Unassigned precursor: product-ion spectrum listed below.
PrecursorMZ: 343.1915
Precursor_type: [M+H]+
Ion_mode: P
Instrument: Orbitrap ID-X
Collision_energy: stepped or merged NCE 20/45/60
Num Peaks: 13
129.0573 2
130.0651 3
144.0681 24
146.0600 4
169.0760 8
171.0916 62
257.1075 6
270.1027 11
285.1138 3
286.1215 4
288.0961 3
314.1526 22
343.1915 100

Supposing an [M+H]+ ion, M works out to 343.1915 - 1.0073 = 342.1842 Da.
Accurate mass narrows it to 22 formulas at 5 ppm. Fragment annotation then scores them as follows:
C12H20F2N10 +0.5 ppm, 90%
C22H22N4 -0.7 ppm, 95%
C9H21F3N10O -2.8 ppm, 68%
C19H23FN4O -4.0 ppm, 68%
Fragment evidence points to C22H22N4; deviation -0.7 ppm, 14 rings plus double bonds.
Diagnostic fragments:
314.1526 C20H18N4+, loss of C2H5
270.1027 C18H12N3+, loss of C4H11N
171.0916 C11H11N2+, loss of C11H12N2
169.0760 C11H9N2+, loss of C11H14N2
144.0681 C9H8N2+, loss of C13H15N2
This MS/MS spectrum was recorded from n1(CC)c(=NN=c2ccc3ccccc3n2CC)ccc2ccccc21, which has the formula C22H22N4.
